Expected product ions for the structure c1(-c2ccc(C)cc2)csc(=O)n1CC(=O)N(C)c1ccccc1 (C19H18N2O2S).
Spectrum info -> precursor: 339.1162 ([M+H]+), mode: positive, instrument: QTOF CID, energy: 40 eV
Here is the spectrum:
#m/z Abundance
77.038 0.03
79.054 0.05
91.055 0.28
93.070 0.02
118.066 0.04
120.081 1.00
148.076 0.31
149.043 0.03
176.053 0.08
192.048 0.05
Ion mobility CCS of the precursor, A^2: 182.8
